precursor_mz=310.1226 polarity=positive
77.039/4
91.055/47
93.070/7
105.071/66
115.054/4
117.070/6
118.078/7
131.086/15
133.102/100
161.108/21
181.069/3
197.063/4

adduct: [M+H]+
candidate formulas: C14H19N3O3S (+2.0 ppm), C12H24NO4PS (-3.4 ppm), C13H24ClNO3S (-3.9 ppm); 38 CHNOPSFCl formulas within 10 ppm
formula: C14H19N3O3S
diagnostic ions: 77.039 = phenyl
smiles: CCc1nonc1NS(=O)(=O)c1ccc(C(C)(C)C)cc1
name: 4-tert-butyl-N-(4-ethyl-1,2,5-oxadiazol-3-yl)benzene-1-sulfonamide
instrument: Bruker timsTOF Pro 2
collision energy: 40 eV
ccs: 175.3
